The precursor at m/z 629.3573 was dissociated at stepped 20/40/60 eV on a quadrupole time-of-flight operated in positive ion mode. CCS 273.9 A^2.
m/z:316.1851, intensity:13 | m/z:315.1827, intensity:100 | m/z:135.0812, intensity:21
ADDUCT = [2M+H]+
FORMULA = C17H22N4O2
FRAGMENTS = 315.1827 C17H23N4O2+; 135.0812 C9H11O+
SMILES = COc1ccc(CN(C)C(=O)C2CCc3nncn3C2)cc1C
